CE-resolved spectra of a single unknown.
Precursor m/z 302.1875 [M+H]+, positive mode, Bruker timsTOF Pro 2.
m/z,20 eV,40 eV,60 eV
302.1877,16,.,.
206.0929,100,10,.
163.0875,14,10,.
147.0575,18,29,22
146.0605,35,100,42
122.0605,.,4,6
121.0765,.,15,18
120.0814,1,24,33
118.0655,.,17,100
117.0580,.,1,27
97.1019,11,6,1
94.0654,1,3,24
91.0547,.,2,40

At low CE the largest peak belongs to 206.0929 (C10H12N3O2+); by high CE, 118.0655 (C8H8N+) is largest.
1. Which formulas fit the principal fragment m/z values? 206.0929 C10H12N3O2+, 163.0875 C9H11N2O+, 147.0575 C8H7N2O+, 146.0605 C9H8NO+, 121.0765 C7H9N2+, 120.0814 C8H10N+, 118.0655 C8H8N+, 117.0580 C8H7N+
2. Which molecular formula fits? C17H23N3O2
3. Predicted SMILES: CC1CCCC(Nc2ccc(C3CC(=O)NC(=O)N3)cc2)C1
